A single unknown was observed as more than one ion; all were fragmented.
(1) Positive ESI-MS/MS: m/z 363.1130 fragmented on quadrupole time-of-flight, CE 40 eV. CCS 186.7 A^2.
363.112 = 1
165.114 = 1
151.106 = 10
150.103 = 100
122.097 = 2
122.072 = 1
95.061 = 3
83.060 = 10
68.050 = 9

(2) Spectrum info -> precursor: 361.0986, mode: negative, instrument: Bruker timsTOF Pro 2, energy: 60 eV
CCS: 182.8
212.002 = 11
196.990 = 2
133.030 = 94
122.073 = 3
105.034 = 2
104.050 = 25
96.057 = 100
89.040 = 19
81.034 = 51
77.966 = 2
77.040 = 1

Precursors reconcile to 362.1057 from 363.1130 as [M+H]+; 362.1059 from 361.0986 as [M-H]-.
formula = C16H18N4O4S
fragments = from the [M+H]+ precursor, 150.103 C8H12N3+; 68.050 C4H6N+
smiles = CCc1nc2n(n1)CCCC2NS(=O)(=O)c1ccc2c(c1)C(=O)OC2
